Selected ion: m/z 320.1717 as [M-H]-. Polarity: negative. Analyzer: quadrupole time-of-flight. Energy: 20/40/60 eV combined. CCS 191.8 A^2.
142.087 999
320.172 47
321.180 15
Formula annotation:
C15H23N5O3
For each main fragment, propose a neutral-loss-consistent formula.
142.087 C7H12NO2-
Identify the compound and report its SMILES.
CN(C)c1nccc(CNC(=O)N2CCCC(CC(=O)O)C2)n1
